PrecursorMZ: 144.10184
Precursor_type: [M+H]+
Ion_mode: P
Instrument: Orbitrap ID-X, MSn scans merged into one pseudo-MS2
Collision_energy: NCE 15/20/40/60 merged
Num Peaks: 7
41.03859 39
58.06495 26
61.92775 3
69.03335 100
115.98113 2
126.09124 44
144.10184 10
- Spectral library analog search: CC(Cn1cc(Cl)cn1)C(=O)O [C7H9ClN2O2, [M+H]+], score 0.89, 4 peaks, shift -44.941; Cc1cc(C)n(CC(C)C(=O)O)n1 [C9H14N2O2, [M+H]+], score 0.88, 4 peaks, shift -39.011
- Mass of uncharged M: 143.0946
- Write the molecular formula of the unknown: C7H13NO2
- Chemical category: Organic acids and derivatives > Carboxylic acids and derivatives > Carboxylic acid derivatives
- Structure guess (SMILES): N(CC(C)O)C(=O)C(=C)C
